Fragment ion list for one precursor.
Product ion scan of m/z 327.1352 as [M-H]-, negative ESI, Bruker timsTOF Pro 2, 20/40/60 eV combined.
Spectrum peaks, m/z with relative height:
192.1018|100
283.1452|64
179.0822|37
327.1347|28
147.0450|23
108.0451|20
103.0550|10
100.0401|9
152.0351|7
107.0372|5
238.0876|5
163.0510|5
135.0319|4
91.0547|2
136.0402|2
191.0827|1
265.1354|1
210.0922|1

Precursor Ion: C18H19N2O4-
Fragments: 283.1452 C17H19N2O2-; 192.1018 C11H14NO2-; 179.0822 C9H11N2O2-
Formula: C18H20N2O4
Groups: carboxylic acid, amide, benzene ring, pyridine
Smiles: CCN(C(=O)c1ccc(C)[nH]c1=O)C(Cc1ccccc1)C(=O)O
